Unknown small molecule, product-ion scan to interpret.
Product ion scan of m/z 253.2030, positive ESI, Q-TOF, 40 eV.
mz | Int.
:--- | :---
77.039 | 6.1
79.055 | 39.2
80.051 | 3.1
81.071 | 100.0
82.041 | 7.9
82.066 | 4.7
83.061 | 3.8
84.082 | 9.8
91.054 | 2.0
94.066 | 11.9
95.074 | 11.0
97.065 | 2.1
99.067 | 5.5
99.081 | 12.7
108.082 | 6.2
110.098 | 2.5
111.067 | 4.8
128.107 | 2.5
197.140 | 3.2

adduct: [M+H]+
neutral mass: 252.1950
precursor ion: C13H25N4O+
fragments: 99.081 C6H11O+; 81.071 C6H9+; 79.055 C6H7+
formula: C13H24N4O
rdbe: 4
groups: secondary amine
smiles: C(C)(C)(C)n1cc(CNC2CCCOCC2)nn1
